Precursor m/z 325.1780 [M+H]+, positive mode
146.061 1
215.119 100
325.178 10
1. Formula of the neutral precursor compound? C17H20N6O
2. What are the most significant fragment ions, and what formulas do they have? 215.119 C13H15N2O+
3. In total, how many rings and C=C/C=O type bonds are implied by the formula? 11
4. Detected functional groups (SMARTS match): tertiary amine, benzene ring, piperidine
5. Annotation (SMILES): c1ccc2oc(C3CCCN(Cc4nnnn4C4CC4)C3)nc2c1
6. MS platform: Bruker timsTOF Pro 2
7. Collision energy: 20 eV
8. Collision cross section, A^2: 174.5
